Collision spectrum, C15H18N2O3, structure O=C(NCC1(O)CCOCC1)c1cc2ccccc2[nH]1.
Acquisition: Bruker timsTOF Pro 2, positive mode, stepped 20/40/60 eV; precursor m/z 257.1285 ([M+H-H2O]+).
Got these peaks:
67.0557: 22 <C5H7+>, 84.0826: 38 <C5H10N+>, 89.0394: 465, 96.0805: 72 <C6H10N+>, 97.0654: 224 <C6H9O+>, 98.0610: 24 <C5H8NO+>, 116.0499: 292 <C8H6N+>, 118.0658: 27 <C8H8N+>, 144.0452: 999 <C9H6NO+>, 227.1183: 53 <C14H15N2O+>, 257.1295: 229 <C15H17N2O2+>
